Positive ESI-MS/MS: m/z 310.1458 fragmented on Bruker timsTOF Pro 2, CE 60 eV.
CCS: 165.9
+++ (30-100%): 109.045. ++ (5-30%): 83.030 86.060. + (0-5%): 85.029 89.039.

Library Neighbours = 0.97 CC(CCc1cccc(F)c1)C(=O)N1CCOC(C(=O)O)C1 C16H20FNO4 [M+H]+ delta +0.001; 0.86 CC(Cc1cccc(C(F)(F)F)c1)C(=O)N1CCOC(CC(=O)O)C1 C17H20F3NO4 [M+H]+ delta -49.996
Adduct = [M+H]+
Neutral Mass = 309.1376
Formula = C16H20FNO4
Fragments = 109.045 C7H6F+; 86.060 C4H8NO+
Name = 2-{4-[3-(3-fluorophenyl)-2-methylpropanoyl]morpholin-2-yl}acetic acid
Smiles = CC(Cc1cccc(F)c1)C(=O)N1CCOC(CC(=O)O)C1
